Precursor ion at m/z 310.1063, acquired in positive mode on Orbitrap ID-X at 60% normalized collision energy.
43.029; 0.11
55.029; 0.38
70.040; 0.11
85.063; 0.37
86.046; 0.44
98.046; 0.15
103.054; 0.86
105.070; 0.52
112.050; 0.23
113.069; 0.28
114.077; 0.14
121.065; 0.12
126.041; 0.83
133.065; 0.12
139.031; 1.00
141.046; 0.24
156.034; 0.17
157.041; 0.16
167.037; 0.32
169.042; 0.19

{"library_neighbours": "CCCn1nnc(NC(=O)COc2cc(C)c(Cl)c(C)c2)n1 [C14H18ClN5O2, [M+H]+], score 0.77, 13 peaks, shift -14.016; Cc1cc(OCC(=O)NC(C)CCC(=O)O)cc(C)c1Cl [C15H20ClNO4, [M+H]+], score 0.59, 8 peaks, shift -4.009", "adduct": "[M+H]+", "neutral_mass": "309.0993", "candidate_formulas": "C13H16ClN5O2 (-0.7 ppm), C13H24ClNOS2 (+0.8 ppm), C12H20ClNO6 (+3.6 ppm), C16H14F3NO2 (+4.4 ppm); 26 CHNOPSFCl formulas within 5 ppm", "formula": "C13H16ClN5O2", "fragments": "139.031 C8H8Cl+; 126.041 C3H4N5O+; 103.054 C8H7+", "smiles": "CCn1nnc(NC(=O)COc2cc(C)c(Cl)c(C)c2)n1"}
